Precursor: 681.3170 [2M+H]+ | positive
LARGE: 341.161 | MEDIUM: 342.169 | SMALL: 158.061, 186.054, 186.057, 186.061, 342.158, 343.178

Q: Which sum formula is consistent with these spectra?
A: C18H20N4O3
Q: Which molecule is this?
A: (3aR,7aS)-5-(1-methoxyisoquinoline-3-carbonyl)-1-methyl-octahydro-1H-imidazo[4,5-c]pyridin-2-one
Q: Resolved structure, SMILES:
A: COc1nc(C(=O)N2CCC3C(C2)NC(=O)N3C)cc2ccccc12
Q: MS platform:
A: Bruker timsTOF Pro 2
Q: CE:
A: 40 eV
Q: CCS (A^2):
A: 263.4
